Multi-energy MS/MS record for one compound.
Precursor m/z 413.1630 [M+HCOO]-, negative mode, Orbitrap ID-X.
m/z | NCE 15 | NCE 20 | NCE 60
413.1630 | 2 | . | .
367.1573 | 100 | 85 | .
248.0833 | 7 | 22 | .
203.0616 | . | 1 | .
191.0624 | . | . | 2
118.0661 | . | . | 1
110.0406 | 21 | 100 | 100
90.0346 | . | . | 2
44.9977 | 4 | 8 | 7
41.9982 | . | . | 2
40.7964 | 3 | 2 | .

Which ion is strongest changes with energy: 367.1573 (C20H20FN4O2-) at the low end, 110.0406 (C6H5FN-) at the high end.
Which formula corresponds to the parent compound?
C20H21FN4O2
Propose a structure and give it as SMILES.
O=C(Nc1ccc(F)cc1)NC1CCN(C(=O)N2CCc3ccccc32)C1
